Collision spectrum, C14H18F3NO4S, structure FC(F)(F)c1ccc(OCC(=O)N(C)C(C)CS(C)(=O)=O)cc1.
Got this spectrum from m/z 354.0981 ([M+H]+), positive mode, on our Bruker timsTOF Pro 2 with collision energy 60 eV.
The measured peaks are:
70.0650|4 C4H8N+,71.0729|3 C4H9N+,72.0445|2 C3H6NO+,84.0808|4 C5H10N+,95.0294|5,98.0601|5 C5H8NO+,113.0836|5 C6H11NO+,127.0357|21 C7H5F2+,145.0266|100 C7H4F3+,147.0416|5 C7H6F3+,173.0327|5,175.0371|4 C8H6F3O+
